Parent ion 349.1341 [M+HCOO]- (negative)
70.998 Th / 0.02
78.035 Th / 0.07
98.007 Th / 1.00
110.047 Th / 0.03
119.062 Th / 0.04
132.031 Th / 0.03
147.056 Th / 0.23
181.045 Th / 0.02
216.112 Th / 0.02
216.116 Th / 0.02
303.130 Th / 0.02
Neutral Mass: 304.1358
Formula: C15H20N4OS
Fragments: 147.056 C8H7N2O-; 98.007 C4H4NS-; 78.035 C5H4N-
Groups: urea, pyridine, thiazole
Smiles: CCC(NC(=O)NC(C)c1ccncc1)c1nc(C)cs1
Name: 3-[1-(4-methyl-1,3-thiazol-2-yl)propyl]-1-[1-(pyridin-4-yl)ethyl]urea
Instrument: Bruker timsTOF Pro 2
Collision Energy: 40 eV
Ccs: 187.7
